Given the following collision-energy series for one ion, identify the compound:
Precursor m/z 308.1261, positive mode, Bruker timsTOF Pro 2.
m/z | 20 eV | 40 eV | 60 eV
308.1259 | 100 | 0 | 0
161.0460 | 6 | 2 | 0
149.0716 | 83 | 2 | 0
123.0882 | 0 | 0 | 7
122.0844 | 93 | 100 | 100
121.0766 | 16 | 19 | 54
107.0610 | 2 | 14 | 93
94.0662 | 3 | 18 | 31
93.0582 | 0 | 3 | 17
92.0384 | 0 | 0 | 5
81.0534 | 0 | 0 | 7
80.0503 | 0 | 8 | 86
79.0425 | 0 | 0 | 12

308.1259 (C15H14N7O+) rules the low-energy spectrum, and 122.0844 (C7H10N2+) rules the high-energy one.
Adduct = [M+H]+
Fragments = 122.0844 C7H10N2+; 121.0766 C7H9N2+; 107.0610 C6H7N2+; 80.0503 C5H6N+; 79.0425 C5H5N+
Formula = C15H13N7O
Name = 4-(3-{imidazo[1,2-a]pyrazin-3-yl}-1,2,4-oxadiazol-5-yl)-N,N-dimethylpyridin-2-amine
Smiles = CN(C)c1cc(-c2nc(-c3cnc4cnccn34)no2)ccn1
